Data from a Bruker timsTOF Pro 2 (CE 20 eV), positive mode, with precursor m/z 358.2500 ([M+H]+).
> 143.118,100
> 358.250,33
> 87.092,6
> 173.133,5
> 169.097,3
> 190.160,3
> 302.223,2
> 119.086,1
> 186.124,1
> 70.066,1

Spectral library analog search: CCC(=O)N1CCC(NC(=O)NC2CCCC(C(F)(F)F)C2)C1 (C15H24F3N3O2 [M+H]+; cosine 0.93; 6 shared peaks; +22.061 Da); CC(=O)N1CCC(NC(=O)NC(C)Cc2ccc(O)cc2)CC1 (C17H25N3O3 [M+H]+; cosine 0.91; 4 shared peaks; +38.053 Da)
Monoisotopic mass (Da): 357.2416
Possible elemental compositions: C19H36NO3P (-1.6 ppm), C21H31N3O2 (+3.1 ppm), C15H33F2N3O4 (-3.3 ppm), C16H29F2N7 (-7.1 ppm); 21 CHNOPSFCl formulas within 10 ppm
Chemical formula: C21H31N3O2
Neutral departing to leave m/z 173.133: C8H15N3O2
Best-matching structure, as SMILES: CCC(=O)N1CCC(NC(=O)NCC2(c3ccc(C)c(C)c3)CCC2)C1
